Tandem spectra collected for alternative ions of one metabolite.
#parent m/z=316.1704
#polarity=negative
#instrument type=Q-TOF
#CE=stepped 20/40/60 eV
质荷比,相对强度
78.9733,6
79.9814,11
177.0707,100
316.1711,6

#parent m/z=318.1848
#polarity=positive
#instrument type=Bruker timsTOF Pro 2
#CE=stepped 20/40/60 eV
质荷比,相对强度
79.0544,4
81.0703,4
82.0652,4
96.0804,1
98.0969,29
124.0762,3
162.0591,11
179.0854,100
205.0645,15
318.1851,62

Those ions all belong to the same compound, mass 317.1777 from 316.1704 as [M-H]-; 317.1775 from 318.1848 as [M+H]+.
Question: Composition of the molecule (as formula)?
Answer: C14H27N3O3S
Question: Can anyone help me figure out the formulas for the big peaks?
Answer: from the [M-H]- precursor, 79.9814 H2NO2S-; 78.9733 HNO2S-
Question: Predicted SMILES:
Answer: CC1CCC(CNC(=O)N2CCC(CS(N)(=O)=O)CC2)C1
Question: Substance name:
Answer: N-[(3-methylcyclopentyl)methyl]-4-(sulfamoylmethyl)piperidine-1-carboxamide
